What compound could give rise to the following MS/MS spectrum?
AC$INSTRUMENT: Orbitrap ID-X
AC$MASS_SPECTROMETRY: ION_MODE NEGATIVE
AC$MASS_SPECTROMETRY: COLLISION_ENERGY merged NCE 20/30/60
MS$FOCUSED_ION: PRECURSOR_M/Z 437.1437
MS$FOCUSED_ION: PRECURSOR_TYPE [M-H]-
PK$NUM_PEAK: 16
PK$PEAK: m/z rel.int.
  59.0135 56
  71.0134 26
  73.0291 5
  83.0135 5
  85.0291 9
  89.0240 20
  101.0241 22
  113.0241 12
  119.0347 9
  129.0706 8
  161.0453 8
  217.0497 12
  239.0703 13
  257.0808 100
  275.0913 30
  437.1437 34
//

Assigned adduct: [M-H]-. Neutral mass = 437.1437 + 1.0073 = 438.1510 Da.
5 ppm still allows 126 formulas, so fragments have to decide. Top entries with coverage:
C12H25F3N6O6S +0.3 ppm, 98%
C22H27FO6S -0.6 ppm, 100%
C18H18N10O4 -0.6 ppm, 100%
C20H21F3N4O4 -1.2 ppm, 100%
C21H26O10 -3.7 ppm, 100%
Tie-break: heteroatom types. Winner C21H26O10 (-3.7 ppm, RDBE 9); runner-up C18H18N10O4 needs more element kinds.
Explaining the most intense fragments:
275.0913 C15H15O5-, loss of an anhydrohexose (C6H10O5)
257.0808 C15H13O4-, loss of a hexose (C6H12O6)
239.0703 C15H11O3-, loss of C6H14O7
101.0241 C4H5O3-, loss of C17H20O7
89.0240 C3H5O3-, loss of C18H20O7
71.0134 C3H3O2-, loss of C18H22O8
59.0135 C2H3O2-, loss of C19H22O8; acetate or sugar cross-ring ion
Which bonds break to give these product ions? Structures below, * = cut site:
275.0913 *OC(C)(C)C1Cc2c(cc3oc(C)cc(=O)c3c2O)O1
257.0808 *C(C)(C)C1Cc2c(cc3oc(C)cc(=O)c3c2O)O1
239.0703 *c1c2c(cc3oc(C)cc(=O)c13)OC(C(*)(C)C)C2
101.0241 *C(O)C(O)C(*)CO
How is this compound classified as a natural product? Polyketides > Chromanes
Occurrence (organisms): Cnidium monnieri
The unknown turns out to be Monnieriside g; its formula is C21H26O10 and its SMILES is Cc1cc(=O)c2c(O)c3c(cc2o1)OC(C(C)(C)OC1OC(CO)C(O)C(O)C1O)C3.
